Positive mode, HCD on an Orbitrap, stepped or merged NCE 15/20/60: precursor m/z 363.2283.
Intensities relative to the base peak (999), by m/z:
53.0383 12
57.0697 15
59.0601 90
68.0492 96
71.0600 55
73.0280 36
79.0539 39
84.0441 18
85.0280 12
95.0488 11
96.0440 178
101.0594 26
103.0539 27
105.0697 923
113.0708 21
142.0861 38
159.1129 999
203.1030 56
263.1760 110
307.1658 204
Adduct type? [M+H]+
Based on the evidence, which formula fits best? C20H30N2O4
What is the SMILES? CCOC(=O)C1CN(C(=O)OC(C)(C)C)CC1NC(C)c1ccccc1
